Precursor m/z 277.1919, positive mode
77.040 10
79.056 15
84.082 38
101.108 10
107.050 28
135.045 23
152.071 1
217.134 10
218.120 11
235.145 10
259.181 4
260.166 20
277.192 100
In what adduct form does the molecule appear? [M+H]+
Exact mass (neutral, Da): 276.1838
Molecular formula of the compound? C16H24N2O2
Exercise: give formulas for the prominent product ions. 260.166 C16H22NO2+; 135.045 C8H7O2+; 107.050 C7H7O+; 84.082 C5H10N+; 79.056 C6H7+
From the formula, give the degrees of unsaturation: 6
Structure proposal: CC(C)Oc1ccccc1CC(=O)N1CCCC1CN
MS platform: Bruker timsTOF Pro 2
CE: stepped 20/40/60 eV
Collision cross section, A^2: 167.0
